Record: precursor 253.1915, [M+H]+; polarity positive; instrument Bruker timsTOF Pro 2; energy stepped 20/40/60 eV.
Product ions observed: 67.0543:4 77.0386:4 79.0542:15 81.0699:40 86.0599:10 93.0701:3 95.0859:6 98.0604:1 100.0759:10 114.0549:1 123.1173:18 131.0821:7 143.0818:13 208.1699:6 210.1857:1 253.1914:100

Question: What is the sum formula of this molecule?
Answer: C14H24N2O2
Question: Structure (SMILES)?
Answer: CC1=CCCC(C)C1CN1CCOC(C(N)=O)C1
